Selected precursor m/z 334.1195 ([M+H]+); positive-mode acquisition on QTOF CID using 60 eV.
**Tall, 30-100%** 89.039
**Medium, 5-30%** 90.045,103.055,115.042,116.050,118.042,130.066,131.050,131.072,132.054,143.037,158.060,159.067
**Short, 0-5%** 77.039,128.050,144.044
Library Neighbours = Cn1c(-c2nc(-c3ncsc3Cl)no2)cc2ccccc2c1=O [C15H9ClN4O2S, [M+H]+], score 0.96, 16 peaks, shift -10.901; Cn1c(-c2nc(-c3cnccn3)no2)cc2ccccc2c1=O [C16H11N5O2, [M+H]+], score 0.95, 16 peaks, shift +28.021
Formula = C19H15N3O3
Smiles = COc1ccccc1-c1noc(-c2cc3ccccc3c(=O)n2C)n1
